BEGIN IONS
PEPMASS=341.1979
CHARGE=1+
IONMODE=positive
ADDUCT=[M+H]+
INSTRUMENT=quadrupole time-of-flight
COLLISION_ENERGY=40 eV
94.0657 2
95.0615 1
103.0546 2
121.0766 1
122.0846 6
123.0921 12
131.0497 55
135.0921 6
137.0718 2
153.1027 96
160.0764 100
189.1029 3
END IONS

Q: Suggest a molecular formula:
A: C19H24N4O2
Q: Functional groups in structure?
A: lactam; secondary amine; benzene ring; pyrazole
Q: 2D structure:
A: Cn1nccc1C1OCCC1CNCc1ccc2c(c1)C(=O)NCC2
